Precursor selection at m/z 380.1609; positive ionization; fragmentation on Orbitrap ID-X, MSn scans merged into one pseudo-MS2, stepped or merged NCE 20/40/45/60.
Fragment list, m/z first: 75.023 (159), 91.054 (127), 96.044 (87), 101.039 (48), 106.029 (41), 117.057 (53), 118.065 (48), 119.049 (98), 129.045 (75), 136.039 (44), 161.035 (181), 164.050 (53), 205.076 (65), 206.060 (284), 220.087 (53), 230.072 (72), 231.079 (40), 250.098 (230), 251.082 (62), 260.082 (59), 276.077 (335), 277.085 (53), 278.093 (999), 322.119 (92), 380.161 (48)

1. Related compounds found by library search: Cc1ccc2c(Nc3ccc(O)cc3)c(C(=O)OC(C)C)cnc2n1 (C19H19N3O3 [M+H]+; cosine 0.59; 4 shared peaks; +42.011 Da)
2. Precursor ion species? [M+H]+
3. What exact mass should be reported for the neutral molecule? 379.1532
4. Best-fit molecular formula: C21H21N3O4
5. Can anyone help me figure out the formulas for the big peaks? 322.119 C18H16N3O3+, 278.093 C16H12N3O2+, 276.077 C16H10N3O2+, 250.098 C15H12N3O+, 75.023 C6H3+
6. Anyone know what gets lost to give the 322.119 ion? C3H6O
7. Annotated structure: C#Cc1cccc(Nc2ncnc3cc(OCCOC)c(OCCO)cc23)c1
